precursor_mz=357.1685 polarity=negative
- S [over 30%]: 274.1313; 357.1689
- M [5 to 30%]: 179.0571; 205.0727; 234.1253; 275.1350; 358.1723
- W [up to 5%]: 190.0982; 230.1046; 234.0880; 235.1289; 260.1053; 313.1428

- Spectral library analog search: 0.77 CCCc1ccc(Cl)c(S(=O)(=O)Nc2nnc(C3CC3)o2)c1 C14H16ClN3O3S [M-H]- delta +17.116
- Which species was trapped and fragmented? [M-H]-
- Candidate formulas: C17H22N6O3 (+1.2 ppm), C13H30N2O7S (-4.5 ppm), C10H27N6O6P (+7.8 ppm), C14H26N6O3S (-8.2 ppm), C16H29F3O3S (-8.9 ppm); 63 CHNOPSFCl formulas within 10 ppm
- Molecular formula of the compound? C17H22N6O3
- In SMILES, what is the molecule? CC1Cc2c(C(=O)N3CCN(c4cnn(C)c4)C(=O)C3)n[nH]c2C(C)O1
- Instrument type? Bruker timsTOF Pro 2
- Which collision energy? 20 eV
- Collision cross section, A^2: 195.6
